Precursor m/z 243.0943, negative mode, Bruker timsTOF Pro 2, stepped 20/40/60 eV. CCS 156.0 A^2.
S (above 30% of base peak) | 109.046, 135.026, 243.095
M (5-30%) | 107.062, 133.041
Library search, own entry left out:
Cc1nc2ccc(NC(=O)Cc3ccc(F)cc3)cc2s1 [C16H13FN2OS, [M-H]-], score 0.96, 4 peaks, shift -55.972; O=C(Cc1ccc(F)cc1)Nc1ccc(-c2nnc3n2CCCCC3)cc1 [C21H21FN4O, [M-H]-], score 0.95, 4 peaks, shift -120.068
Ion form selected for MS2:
[M-H]-
Formula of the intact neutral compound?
C14H13FN2O
Annotate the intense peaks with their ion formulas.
135.026 C8H4FO-, 133.041 C7H5N2O-, 109.046 C7H6F-, 107.062 C6H7N2-
Best-matching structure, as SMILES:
Cc1ccncc1NC(=O)Cc1ccc(F)cc1
